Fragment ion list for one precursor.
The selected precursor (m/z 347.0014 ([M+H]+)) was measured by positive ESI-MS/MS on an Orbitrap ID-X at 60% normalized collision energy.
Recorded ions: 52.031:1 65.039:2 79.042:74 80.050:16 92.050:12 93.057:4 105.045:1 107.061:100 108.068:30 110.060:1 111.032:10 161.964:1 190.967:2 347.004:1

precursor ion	C13H13Cl2N2O3S+
fragments	108.068 C6H8N2+; 107.061 C6H7N2+; 93.057 C6H7N+; 92.050 C6H6N+; 80.050 C5H6N+; 79.042 C5H5N+
formula	C13H12Cl2N2O3S
smiles	COc1c(S(=O)(=O)NCc2cccnc2)ccc(Cl)c1Cl
name	3,4-dichloro-2-methoxy-N-(pyridin-3-ylmethyl)benzenesulfonamide
